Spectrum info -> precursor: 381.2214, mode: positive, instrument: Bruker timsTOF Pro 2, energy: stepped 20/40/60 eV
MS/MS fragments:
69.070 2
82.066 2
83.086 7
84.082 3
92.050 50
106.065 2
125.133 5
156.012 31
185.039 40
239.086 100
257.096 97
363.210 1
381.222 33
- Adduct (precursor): [M+H]+
- Chemical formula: C20H32N2O3S
- Top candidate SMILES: CC(C)C1CCCC(Nc2cccc(S(=O)(=O)N3CCC(O)CC3)c2)C1
